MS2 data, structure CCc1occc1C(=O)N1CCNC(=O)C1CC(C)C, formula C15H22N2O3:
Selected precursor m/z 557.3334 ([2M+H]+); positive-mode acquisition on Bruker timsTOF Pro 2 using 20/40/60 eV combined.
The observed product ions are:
peak_mz: 123.0447,166.0864,251.1761,279.1707
height: 0.21,0.96,0.48,1.00
CCS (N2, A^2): 227.9
